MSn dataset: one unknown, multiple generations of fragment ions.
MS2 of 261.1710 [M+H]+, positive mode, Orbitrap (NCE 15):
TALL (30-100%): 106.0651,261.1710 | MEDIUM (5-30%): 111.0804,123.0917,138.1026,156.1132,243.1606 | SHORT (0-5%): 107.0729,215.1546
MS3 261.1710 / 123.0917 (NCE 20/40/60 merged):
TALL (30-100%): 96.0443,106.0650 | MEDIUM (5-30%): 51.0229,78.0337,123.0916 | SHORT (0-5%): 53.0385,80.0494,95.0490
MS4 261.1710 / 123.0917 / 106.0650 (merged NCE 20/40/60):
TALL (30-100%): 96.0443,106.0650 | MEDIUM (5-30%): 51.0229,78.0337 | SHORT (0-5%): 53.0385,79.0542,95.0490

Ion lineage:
C14H21N4O+, minus C7H10N2O gives C7H11N2+, minus H3N gives C7H8N+
{"formula": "C14H20N4O", "name": "3-methyl-1-{1-[(1S)-1-(pyridin-2-yl)ethyl]-1H-1,2,3-triazol-4-yl}butan-2-ol", "smiles": "CC(C)C(O)Cc1cn(C(C)c2ccccn2)nn1"}
